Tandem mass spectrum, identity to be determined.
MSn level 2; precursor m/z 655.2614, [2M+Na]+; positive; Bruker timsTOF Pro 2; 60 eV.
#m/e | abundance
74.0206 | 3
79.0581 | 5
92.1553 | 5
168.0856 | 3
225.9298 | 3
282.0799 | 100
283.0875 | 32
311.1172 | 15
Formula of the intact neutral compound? C16H20N4OS. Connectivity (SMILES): CCc1nnsc1C(=O)N1c2ccccc2N(C)CCC1C.
